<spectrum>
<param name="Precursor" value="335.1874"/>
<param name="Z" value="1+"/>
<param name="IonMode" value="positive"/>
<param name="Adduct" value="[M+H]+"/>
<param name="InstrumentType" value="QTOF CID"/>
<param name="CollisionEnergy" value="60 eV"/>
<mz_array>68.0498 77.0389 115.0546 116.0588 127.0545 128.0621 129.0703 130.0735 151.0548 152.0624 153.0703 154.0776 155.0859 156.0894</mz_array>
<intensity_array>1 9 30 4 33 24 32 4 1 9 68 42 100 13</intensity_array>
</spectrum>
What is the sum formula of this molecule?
C20H22N4O
Substructures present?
amide, tertiary amine, benzene ring, pyrazole
Compound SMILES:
CC(NC(=O)CN1CC(n2cccn2)C1)c1ccc2ccccc2c1
Assigned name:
N-[1-(naphthalen-2-yl)ethyl]-2-[3-(1H-pyrazol-1-yl)azetidin-1-yl]acetamide
